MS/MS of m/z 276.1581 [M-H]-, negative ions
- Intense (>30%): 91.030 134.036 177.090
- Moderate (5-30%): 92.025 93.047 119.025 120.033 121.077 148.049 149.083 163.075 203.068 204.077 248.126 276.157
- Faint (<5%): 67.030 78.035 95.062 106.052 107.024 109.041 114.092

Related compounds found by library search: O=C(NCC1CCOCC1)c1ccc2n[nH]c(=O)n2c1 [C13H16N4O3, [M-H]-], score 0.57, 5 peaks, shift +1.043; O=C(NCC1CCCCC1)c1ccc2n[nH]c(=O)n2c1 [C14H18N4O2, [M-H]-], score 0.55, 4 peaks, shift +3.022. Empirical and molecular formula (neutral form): C12H19N7O. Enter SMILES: CCN(CC(=O)NC(C)(C)C)c1ccc2nnnn2n1. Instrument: Bruker timsTOF Pro 2. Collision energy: 20/40/60 eV combined. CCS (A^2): 165.8.
